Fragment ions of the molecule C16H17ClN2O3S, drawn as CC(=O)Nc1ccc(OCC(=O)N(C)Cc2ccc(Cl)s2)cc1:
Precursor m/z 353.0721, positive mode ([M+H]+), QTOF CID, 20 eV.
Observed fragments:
122.061 = 2.3; 130.973 = 100.0; 164.072 = 16.7; 192.067 = 2.6; 207.114 = 5.2; 235.109 = 44.6; 289.101 = 2.5; 353.072 = 2.4
CCS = 186.5
